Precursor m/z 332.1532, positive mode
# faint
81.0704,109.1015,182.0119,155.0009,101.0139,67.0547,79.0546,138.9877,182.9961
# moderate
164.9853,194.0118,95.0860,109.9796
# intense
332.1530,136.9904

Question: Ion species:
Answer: [M+H]+
Question: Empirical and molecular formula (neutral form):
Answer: C18H22ClN3O
Question: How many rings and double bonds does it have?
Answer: 9
Question: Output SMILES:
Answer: N#Cc1cnc(C(=O)N2CCCC3(CCCCC3)CC2)c(Cl)c1
Question: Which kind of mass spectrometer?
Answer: Bruker timsTOF Pro 2
Question: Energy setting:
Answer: stepped 20/40/60 eV
Question: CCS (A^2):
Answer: 181.7
